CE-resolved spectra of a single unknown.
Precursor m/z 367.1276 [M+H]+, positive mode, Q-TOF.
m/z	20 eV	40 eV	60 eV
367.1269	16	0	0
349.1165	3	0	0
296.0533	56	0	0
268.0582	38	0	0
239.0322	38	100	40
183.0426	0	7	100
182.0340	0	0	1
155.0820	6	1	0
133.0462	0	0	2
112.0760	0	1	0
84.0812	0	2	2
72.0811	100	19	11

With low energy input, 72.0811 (C4H10N+) is the prominent product ion; with high energy input, 183.0426 (C10H6F3+) is.
Annotated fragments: 296.0533 C14H9F3NO3+; 268.0582 C13H9F3NO2+; 239.0322 C12H6F3O2+; 183.0426 C10H6F3+; 72.0811 C4H10N+
What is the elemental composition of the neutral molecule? C18H17F3N2O3
Compound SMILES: O=C(NCC(=O)N1CCCC1)c1ccc(-c2cccc(C(F)(F)F)c2)o1
Name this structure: N-[2-oxo-2-(pyrrolidin-1-yl)ethyl]-5-[3-(trifluoromethyl)phenyl]furan-2-carboxamide
